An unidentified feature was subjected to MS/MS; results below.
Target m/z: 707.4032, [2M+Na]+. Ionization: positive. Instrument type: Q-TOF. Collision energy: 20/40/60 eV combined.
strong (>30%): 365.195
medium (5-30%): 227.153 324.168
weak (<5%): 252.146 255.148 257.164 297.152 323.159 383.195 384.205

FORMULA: C19H26N4O2
SMILES: Cc1noc(C)c1NC(=O)N1CCN(Cc2ccccc2)C(C)(C)C1
